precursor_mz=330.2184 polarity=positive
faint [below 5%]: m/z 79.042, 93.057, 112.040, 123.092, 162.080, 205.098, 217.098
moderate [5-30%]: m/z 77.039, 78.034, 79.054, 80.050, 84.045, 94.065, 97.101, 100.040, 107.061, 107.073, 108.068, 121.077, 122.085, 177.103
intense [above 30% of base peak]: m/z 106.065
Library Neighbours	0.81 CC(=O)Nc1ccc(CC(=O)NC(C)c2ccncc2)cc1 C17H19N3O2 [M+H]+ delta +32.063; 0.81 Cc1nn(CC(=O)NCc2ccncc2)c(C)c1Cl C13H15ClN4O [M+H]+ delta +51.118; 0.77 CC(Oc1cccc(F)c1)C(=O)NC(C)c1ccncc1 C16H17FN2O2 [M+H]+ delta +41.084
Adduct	[M+H]+
Neutral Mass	329.2103
Formula	C19H27N3O2
Fragments	177.103 C10H13N2O+; 107.073 C7H9N+; 107.061 C6H7N2+; 106.065 C7H8N+; 80.050 C5H6N+
Smiles	CC1CCC(N2CC(C(=O)NC(C)c3ccncc3)CC2=O)CC1
Instrument	Bruker timsTOF Pro 2
Collision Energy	60 eV
Ccs	183.1
